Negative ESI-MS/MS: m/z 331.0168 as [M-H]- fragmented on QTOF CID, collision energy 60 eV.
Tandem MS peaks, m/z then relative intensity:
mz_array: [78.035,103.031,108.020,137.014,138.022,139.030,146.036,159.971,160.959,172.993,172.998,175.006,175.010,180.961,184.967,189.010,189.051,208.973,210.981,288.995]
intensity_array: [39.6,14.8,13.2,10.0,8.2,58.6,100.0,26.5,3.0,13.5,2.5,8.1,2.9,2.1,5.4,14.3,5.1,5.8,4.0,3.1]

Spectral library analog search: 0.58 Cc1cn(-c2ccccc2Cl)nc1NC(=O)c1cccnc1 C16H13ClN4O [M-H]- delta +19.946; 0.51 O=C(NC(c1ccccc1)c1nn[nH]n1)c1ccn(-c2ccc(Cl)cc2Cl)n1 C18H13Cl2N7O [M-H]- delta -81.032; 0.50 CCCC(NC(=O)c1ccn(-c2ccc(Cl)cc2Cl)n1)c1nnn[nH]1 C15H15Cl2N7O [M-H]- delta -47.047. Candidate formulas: C12H13ClN2O5S (+2.1 ppm), C15H12ClF3OS (-2.6 ppm), C15H10Cl2N4O (+2.7 ppm); 116 CHNOPSFCl formulas within 10 ppm. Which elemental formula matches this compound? C15H10Cl2N4O. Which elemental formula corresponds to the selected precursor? C15H9Cl2N4O-. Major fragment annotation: 139.030 C9H3N2-; 108.020 C4H2N3O-; 78.035 C5H4N-. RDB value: 12. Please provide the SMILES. N(C(=O)c1cccnc1)c1ccn(-c2ccc(Cl)cc2Cl)n1.
